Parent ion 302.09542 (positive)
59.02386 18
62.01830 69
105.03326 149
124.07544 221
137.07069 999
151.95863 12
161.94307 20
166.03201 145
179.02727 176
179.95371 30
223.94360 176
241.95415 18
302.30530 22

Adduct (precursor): [M+H]+. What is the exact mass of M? 301.0885. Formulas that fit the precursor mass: C15H15N3O2S (-1.2 ppm), C9H14F3N3O5 (-1.4 ppm), C10H18F3N3S2 (-4.3 ppm); 23 CHNOPSFCl formulas within 5 ppm. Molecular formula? C15H15N3O2S. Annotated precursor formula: C15H16N3O2S+. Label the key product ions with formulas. 179.02727 C8H7N2OS+, 137.07069 C7H9N2O+, 124.07544 C7H10NO+. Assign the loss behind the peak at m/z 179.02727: C7H9NO. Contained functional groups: amide; methoxy; aniline nitrogen; benzene ring. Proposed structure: COc1ccccc1NC(=S)NNC(=O)c1ccccc1. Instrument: Orbitrap ID-X. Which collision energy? NCE 20.
